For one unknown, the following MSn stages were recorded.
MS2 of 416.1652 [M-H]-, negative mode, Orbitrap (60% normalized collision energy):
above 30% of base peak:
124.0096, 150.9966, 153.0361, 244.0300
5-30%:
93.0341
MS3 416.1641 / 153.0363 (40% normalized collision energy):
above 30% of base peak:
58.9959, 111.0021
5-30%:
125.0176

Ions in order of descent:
C21H26N3O4S-, minus C15H19O4 gives C6H7N3S-
Q: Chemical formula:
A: C21H27N3O4S
Q: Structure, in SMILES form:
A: c1cc(C(=O)Nc2nc3c(s2)CN(C(=O)OC(C)(C)C)CC3)ccc1OC(C)C
Q: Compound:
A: autogramin-2
